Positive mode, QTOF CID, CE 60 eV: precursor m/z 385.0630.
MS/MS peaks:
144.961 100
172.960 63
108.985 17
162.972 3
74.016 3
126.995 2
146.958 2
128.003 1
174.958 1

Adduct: [M+H]+
Formula: C19H14Cl2N4O
Groups: amide, nitrile, benzene ring, pyrazole, aryl chloride
Smiles: Cc1nn(-c2ccc(C#N)cc2)c(NC(=O)c2cc(Cl)cc(Cl)c2)c1C
Name: 3,5-dichloro-N-[1-(4-cyanophenyl)-3,4-dimethyl-1H-pyrazol-5-yl]benzamide
